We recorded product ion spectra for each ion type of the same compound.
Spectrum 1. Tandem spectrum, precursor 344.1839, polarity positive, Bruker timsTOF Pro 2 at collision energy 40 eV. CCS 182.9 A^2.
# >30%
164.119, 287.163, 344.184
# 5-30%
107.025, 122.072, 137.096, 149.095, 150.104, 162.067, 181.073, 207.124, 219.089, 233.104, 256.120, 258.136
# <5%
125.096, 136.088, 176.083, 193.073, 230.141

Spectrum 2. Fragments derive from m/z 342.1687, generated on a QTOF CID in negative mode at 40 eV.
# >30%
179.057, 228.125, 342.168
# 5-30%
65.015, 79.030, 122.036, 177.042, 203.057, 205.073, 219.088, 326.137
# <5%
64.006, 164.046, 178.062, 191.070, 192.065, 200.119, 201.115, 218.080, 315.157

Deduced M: 343.1766 from 344.1839 as [M+H]+; 343.1760 from 342.1687 as [M-H]-.
- State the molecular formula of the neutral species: C16H21N7O2
- Identify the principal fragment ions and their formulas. from the [M+H]+ precursor, 287.163 C14H19N6O+; 219.089 C10H11N4O2+; 164.119 C9H14N3+; 162.067 C8H8N3O+; 150.104 C8H12N3+
- Candidate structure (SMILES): C(#N)c1c(NC2CCc3nnc(C(C)C)n3C2)n(C)c(=O)n(C)c1=O
